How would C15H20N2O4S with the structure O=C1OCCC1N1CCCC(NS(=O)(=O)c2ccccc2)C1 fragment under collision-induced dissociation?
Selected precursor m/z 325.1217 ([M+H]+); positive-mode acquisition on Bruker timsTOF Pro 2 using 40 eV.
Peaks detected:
mass/charge	Rel. Int.
82.065	0.12
83.073	0.32
94.065	0.10
114.055	0.66
140.071	1.00
168.103	0.72
